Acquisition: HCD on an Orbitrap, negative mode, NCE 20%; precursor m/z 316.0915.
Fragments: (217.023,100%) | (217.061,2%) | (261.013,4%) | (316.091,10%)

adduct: [M-H]-
formula: C16H16FN3OS
smiles: CC(C)(C)NC(=O)c1csc2nc(-c3ccc(F)cc3)cn12
